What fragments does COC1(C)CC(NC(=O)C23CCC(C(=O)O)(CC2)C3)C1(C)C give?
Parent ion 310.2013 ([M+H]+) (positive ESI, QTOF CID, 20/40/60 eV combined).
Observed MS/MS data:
<pre>
67.055,10% [C5H7+]
77.040,4% [C6H5+]
93.070,12% [C7H9+]
95.086,70% [C7H11+]
127.112,25% [C8H15O+]
167.071,4% [C9H11O3+]
184.098,9% [C9H14NO3+]
310.202,100% [C17H28NO4+]
</pre>
Collision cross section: 181.5
